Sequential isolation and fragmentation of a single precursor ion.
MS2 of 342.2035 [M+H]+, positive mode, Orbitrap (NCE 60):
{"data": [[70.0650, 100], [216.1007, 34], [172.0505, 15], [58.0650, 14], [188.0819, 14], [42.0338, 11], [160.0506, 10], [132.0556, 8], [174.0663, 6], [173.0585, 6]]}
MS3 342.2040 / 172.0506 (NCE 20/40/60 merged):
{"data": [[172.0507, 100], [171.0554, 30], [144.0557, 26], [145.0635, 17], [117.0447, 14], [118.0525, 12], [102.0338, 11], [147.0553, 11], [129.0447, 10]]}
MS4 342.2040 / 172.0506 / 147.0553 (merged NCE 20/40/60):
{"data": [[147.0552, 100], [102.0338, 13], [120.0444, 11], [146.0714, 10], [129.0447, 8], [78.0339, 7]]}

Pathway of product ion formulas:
C17H24N7O+, minus C8H18N4 gives C9H6N3O+
Formula	C17H23N7O
Smiles	CC(C)c1n[nH]c(CN2CCN(c3cccc4[nH]c(=O)[nH]c34)CC2)n1
